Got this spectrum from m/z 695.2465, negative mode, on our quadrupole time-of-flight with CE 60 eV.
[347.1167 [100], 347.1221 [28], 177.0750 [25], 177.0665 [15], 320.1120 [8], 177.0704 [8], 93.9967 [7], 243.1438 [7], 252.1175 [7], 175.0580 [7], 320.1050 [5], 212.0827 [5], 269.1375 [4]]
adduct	[2M-H]-
formula	C16H20N4O3S
fragments	212.0827 C12H10N3O-; 177.0704 C6H13N2O2S-; 93.9967 CH4NO2S-
smiles	CS(=O)(=O)NC1CCN(C(=O)c2cnn(-c3ccccc3)c2)CC1
